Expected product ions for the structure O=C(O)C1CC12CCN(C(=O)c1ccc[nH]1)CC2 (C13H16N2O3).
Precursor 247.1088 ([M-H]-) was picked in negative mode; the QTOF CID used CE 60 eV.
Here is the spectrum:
strong (>30%): 66.0348 [C4H4N-] 91.0301 [C5H3N2-] 109.0400 [C5H5N2O-] 154.0878 [C8H12NO2-]
medium (5-30%): 94.0289 [C5H4NO-] 106.0419 [C7H6O-] 108.0452 [C6H6NO-] 143.0615 [C9H7N2-]
CCS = 154.6
